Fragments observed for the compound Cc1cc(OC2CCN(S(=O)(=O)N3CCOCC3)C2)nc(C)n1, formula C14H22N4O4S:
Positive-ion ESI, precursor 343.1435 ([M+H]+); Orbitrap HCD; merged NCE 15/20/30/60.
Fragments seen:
S (30-100%): 84.044 [C4H6NO+], 125.071 [C6H9N2O+], 343.143 [C14H23N4O4S+]. M (5-30%): 56.049 [C3H6N+], 70.065 [C4H8N+], 72.081 [C4H10N+], 86.060 [C4H8NO+], 134.027 [C4H8NO2S+], 147.117, 219.080 [C8H15N2O3S+]. W (0-5%): 42.034 [C2H4N+], 118.032 [C4H8NOS+].
